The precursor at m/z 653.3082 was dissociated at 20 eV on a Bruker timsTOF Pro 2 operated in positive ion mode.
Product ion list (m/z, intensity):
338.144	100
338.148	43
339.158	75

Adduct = [2M+Na]+
Formula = C17H21N3O3
